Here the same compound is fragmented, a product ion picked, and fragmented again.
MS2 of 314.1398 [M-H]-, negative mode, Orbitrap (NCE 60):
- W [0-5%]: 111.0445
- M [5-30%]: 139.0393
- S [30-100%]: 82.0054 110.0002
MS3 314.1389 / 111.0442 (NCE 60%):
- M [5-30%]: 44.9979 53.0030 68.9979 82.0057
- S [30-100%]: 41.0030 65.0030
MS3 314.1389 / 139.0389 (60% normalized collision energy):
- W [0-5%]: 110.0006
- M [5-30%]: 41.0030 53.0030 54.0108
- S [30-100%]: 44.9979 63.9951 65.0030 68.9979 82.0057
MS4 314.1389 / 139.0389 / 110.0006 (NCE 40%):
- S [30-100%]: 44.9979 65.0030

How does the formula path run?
C18H20NO4-, minus C12H13NO2 gives C6H7O2-
formula: C18H21NO4
smiles: CCCCc1ccc(NC(=O)c2cc(=O)c(OCC)co2)cc1
